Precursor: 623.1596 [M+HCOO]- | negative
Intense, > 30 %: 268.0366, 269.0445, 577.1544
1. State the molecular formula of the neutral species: C27H30O14
2. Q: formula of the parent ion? C28H31O16-
3. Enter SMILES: CC1OC(OC2C(Oc3cc(O)c4c(=O)cc(-c5ccc(O)cc5)oc4c3)OC(CO)C(O)C2O)C(O)C(O)C1O
4. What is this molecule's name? Rhoifolin
5. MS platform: Orbitrap ID-X
6. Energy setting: NCE 15/20/60 merged
